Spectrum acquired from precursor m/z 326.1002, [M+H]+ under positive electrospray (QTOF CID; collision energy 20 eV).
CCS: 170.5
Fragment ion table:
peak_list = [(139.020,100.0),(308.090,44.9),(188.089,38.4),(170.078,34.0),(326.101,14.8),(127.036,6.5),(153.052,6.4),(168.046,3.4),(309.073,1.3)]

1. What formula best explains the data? C16H14F3NO3
2. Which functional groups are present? amide; phenol; alcohol; benzene ring; aryl fluoride
3. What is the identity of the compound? N-[3-(2,4-difluorophenyl)-2-hydroxypropyl]-2-fluoro-4-hydroxybenzamide
4. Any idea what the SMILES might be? O=C(NCC(O)Cc1ccc(F)cc1F)c1ccc(O)cc1F
